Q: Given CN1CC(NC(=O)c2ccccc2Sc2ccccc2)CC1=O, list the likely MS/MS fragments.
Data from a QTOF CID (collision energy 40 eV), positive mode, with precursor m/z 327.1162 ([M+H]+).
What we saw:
above 30% of base peak	213.038 [C13H9OS+]
5-30%	184.035 [C12H8S+] / 98.060 [C5H8NO+]
Ion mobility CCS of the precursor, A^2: 172.0
